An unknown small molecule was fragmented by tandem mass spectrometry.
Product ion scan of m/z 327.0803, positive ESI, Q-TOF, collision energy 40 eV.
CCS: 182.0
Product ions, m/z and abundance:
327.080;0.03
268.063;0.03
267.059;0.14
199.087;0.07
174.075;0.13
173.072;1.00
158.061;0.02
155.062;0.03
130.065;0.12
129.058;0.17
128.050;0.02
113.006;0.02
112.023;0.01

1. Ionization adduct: [M+H]+
2. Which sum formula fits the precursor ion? C17H15N2O3S+
3. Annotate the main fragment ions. 267.059 C15H11N2OS+, 173.072 C10H9N2O+, 129.058 C9H7N+
4. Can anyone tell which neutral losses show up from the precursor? C2H4O2 (acetic acid) to 267.059
5. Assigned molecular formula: C17H14N2O3S
6. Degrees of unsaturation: 12
7. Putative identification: 3-[(quinolin-6-yl)formamido]-3-(thiophen-2-yl)propanoic acid
8. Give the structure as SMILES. O=C(O)CC(NC(=O)c1ccc2ncccc2c1)c1cccs1
